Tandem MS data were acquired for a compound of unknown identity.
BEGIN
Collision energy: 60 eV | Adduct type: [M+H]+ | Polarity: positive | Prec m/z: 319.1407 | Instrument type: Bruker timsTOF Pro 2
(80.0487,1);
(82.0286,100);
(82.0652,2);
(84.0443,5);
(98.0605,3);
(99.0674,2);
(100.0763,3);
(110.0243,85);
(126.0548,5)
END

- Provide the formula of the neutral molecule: C15H18N4O4
- Write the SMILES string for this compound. Cc1cc(C(=O)N2CCOC(C)C2c2nc(C3CC3)no2)on1
